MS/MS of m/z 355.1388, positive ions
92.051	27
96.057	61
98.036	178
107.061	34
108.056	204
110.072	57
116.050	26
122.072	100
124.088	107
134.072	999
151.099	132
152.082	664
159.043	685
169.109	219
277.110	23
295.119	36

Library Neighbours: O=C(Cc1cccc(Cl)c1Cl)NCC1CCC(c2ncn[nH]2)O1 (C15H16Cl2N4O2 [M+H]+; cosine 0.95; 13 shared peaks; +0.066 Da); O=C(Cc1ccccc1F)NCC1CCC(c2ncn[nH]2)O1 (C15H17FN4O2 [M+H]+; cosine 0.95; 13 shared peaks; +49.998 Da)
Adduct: [M+H]+
Neutral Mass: 354.1304
Formula: C16H17F3N4O2
Fragments: 295.119 C16H15N4O2+; 159.043 C8H6F3+; 122.072 C6H8N3+
Smiles: O=C(Cc1ccccc1C(F)(F)F)NCC1CCC(c2ncn[nH]2)O1
Instrument: Bruker timsTOF Pro 2
Collision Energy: 40 eV
Ccs: 177.0
